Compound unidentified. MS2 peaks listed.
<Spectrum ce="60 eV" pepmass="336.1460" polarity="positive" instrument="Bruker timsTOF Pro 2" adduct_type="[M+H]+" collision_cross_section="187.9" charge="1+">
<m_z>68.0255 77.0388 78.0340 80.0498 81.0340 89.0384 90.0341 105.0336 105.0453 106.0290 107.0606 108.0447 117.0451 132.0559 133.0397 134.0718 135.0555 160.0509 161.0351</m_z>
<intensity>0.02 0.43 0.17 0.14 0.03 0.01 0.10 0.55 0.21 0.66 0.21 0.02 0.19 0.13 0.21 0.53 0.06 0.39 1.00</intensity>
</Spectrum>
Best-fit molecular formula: C18H17N5O2
Output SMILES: c1(NC(=O)c2cc(-c3ccco3)[nH]n2)ccc2cn(C(C)C)nc2c1
